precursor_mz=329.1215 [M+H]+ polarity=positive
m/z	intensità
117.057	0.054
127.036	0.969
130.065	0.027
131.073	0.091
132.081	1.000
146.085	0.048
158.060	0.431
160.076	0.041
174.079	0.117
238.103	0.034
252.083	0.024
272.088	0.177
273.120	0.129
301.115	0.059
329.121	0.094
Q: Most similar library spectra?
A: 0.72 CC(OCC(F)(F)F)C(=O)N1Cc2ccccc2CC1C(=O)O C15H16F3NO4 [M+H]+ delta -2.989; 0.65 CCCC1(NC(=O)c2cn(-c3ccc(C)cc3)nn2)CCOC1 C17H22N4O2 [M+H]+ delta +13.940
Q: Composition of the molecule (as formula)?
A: C17H14F2N4O
Q: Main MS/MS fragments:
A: 127.036 C7H5F2+
Q: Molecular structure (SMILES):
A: Cc1cccc(-n2cc(C(=O)NCc3cc(F)ccc3F)nn2)c1
Q: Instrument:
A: Bruker timsTOF Pro 2
Q: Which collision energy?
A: 20 eV
Q: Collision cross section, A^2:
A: 182.9
